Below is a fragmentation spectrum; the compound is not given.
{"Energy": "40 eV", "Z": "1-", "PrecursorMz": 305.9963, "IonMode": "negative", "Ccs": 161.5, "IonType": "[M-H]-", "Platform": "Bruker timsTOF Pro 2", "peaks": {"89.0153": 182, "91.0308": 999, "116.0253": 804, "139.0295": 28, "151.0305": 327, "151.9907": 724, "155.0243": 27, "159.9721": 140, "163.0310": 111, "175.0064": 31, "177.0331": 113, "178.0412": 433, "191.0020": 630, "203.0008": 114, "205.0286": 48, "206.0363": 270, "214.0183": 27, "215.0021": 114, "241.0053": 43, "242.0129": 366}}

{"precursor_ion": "C12H6Cl2N5O-", "formula": "C12H7Cl2N5O", "rdbe": "11", "groups": "amide; benzene ring; pyridine; aryl chloride", "smiles": "O=C(Nc1cccc(Cl)c1Cl)c1ccc2nnnn2c1"}
